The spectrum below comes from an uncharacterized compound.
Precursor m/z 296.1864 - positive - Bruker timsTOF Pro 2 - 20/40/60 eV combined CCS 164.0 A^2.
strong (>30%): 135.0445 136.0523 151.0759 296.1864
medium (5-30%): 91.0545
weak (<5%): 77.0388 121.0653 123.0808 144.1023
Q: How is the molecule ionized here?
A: [M+H]+
Q: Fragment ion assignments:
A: 151.0759 C9H11O2+, 136.0523 C8H8O2+, 135.0445 C8H7O2+, 91.0545 C7H7+, 77.0388 C6H5+
Q: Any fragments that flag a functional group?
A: 91.0545 = benzyl/tropylium; 77.0388 = phenyl
Q: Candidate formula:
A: C16H25NO4
Q: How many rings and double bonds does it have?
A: 5
Q: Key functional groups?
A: methoxy, tertiary amine, benzene ring, pyrrolidine
Q: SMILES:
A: COCC1CC(OC)CN1Cc1cccc(OC)c1OC
Q: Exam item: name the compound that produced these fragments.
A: (2S,4S)-1-[(2,3-dimethoxyphenyl)methyl]-4-methoxy-2-(methoxymethyl)pyrrolidine
